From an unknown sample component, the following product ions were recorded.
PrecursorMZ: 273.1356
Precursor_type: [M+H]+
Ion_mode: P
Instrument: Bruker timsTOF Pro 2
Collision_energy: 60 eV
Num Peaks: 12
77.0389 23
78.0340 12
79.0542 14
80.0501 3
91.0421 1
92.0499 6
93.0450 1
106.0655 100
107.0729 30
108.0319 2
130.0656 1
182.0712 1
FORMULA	C14H16N4O2
GROUPS	amide, methoxy, aniline nitrogen, pyridine
SMILES	COc1ncc(NCc2cccnc2C)cc1C(N)=O
